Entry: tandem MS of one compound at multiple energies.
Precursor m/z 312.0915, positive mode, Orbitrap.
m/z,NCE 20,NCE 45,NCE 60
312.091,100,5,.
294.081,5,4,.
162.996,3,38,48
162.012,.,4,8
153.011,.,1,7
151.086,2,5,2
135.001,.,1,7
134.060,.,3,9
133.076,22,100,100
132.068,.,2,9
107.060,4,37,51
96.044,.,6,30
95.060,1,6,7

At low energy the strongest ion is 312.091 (C15H14N5OS+), but at high energy 133.076 (C8H9N2+) outgrows it.
adduct: [M+H]+
formula: C15H13N5OS
smiles: O=C(NC1CN(c2ccccn2)C1)c1ccc2nsnc2c1
